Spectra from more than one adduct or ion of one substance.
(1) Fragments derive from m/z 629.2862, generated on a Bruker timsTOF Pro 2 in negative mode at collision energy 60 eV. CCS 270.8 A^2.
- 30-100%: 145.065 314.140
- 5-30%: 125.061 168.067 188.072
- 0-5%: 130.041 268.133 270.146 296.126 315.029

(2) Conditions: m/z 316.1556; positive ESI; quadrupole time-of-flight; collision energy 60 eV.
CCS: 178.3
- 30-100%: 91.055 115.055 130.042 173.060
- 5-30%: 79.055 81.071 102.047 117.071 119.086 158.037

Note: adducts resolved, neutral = 315.1467 from 629.2862 as [2M-H]-, 315.1483 from 316.1556 as [M+H]+.
formula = C18H21NO4
fragments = from the [2M-H]- precursor, 314.140 C18H20NO4-, 188.072 C11H10NO2-, 168.067 C8H10NO3-, 145.065 C10H9O-, 125.061 C7H9O2-
smiles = CCc1ccc2occ(C(=O)NC3CCC(C(=O)O)CC3)c2c1
